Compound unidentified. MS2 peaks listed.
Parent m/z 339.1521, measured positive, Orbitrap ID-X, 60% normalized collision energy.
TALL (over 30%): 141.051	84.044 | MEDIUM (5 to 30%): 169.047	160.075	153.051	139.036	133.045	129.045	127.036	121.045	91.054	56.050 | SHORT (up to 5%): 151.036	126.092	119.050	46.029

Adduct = [M+H]+
Formula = C17H20F2N2O3
Smiles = C1OCC1(NC(=O)C1CCC(=O)N1C(C)C)c1c(F)cccc1F
